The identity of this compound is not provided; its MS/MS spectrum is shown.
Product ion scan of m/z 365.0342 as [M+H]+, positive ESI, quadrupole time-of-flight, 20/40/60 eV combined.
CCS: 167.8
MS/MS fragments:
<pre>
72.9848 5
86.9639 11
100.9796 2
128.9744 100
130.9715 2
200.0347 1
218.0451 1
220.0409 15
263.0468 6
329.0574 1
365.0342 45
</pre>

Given [M+H]+, one obtains M = 365.0342 - 1.0073 = 364.0269 Da.
formula_candidates=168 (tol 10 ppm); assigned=C14H12ClF3N2O2S; error=+2.5 ppm; rdbe=8
Observed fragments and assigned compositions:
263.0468 C10H10F3N2OS+, loss of C4H3ClO
220.0409 C9H9F3NS+, loss of C5H4ClNO2
128.9744 C5H2ClO2+, loss of C9H11F3N2S
Q: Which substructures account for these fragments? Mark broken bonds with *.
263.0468 *C(=O)N1CCCC(c2nc(C(F)(F)F)cs2)C1
220.0409 *CCCC(C*)c1nc(C(F)(F)F)cs1
128.9744 *C(=O)c1ccoc1Cl
The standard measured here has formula C14H12ClF3N2O2S and structure O=C(c1ccoc1Cl)N1CCCC(c2nc(C(F)(F)F)cs2)C1.
